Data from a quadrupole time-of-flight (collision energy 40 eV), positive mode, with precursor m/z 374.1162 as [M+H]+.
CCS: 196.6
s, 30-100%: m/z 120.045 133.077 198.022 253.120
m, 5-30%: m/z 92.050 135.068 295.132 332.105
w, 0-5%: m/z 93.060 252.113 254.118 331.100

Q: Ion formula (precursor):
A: C18H20N3O4S+
Q: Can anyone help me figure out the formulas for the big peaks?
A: 198.022 C8H8NO3S+, 133.077 C8H9N2+, 120.045 C7H6NO+
Q: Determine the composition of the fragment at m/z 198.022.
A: C8H8NO3S+
Q: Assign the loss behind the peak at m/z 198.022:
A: C10H12N2O
Q: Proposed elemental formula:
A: C18H19N3O4S
Q: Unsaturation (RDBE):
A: 11
Q: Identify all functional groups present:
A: amide; aniline nitrogen; sulfonamide; benzene ring
Q: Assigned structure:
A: CC(=O)N1CCc2cc(NC(=O)c3cccc(NS(C)(=O)=O)c3)ccc21
Q: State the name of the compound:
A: N-(1-acetyl-2,3-dihydro-1H-indol-5-yl)-3-methanesulfonamidobenzamide
